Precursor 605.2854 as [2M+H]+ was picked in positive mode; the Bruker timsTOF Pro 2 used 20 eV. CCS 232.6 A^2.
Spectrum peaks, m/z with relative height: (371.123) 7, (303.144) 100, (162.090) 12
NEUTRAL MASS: 302.1379
FORMULA: C15H18N4O3
FRAGMENTS: 303.144 C15H19N4O3+, 162.090 C10H12NO+
RDBE: 9
SMILES: Cc1conc1NC(=O)NC1CCCOC1c1ccncc1
